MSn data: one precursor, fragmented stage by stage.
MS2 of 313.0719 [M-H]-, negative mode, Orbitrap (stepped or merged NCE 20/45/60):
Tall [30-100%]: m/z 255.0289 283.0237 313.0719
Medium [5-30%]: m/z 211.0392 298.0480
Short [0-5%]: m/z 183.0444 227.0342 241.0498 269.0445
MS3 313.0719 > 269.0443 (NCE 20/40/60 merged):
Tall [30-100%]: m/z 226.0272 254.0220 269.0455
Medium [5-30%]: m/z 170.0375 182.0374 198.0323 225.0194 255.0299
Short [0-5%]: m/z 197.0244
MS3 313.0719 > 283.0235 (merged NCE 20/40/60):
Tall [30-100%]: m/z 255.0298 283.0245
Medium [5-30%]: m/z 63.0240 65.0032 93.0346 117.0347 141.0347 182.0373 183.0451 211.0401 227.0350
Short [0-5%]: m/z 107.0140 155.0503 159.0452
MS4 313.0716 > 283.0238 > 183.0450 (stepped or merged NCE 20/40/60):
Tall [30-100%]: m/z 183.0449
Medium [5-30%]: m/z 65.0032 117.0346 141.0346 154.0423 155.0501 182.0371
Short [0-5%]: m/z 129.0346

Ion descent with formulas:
C17H13O6- -(C2H4O)-> C15H9O5-
C17H13O6- -(C2H6)-> C15H7O6-
Q: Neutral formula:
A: C17H14O6
Q: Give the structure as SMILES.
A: COc1ccc(-c2oc3cc(O)cc(O)c3c(=O)c2OC)cc1
Q: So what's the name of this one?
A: Ermanin
Q: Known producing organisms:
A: Tanacetum microphyllum, Agnorhiza bolanderi and others
